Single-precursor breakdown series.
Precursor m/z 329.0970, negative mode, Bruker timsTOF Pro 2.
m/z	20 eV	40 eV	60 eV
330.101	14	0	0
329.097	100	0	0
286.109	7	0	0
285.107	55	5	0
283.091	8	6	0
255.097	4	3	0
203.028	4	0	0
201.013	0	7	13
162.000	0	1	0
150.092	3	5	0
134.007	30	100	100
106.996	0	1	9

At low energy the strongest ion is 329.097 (C17H17N2O3S-), but at high energy 134.007 (C7H4NS-) outgrows it.
Question: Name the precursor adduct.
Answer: [M-H]-
Question: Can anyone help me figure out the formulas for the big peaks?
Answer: 285.107 C16H17N2OS-; 201.013 C10H5N2OS-; 134.007 C7H4NS-
Question: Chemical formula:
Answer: C17H18N2O3S
Question: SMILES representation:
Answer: O=C(O)C1CC2CCCCC2N1C(=O)c1ccc2ncsc2c1
Question: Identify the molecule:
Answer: 1-(1,3-benzothiazole-6-carbonyl)-octahydro-1H-indole-2-carboxylic acid
